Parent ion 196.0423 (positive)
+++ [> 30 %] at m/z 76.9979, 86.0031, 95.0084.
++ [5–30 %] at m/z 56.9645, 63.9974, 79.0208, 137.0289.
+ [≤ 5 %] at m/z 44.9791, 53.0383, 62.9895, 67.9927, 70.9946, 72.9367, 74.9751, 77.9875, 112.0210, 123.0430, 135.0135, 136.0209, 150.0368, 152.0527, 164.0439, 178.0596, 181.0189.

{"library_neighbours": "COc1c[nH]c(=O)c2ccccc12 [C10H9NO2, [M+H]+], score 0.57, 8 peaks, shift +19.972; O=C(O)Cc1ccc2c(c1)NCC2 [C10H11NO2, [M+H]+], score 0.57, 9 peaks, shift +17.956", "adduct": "[M+H-H2O]+", "formula": "C9H11NO3S", "fragments": "181.0189 C8H7NO2S+, 150.0368 C8H8NS+, 137.0289 C7H7NS+", "neutral_losses": "CH3 (a methyl radical) to 181.0189; CH2O2 (formic acid (or H2O + CO)) to 150.0368", "smiles": "Cc1nc(C2CCCO2)sc1C(=O)O", "instrument": "Orbitrap ID-X", "collision_energy": "60% (normalized)"}
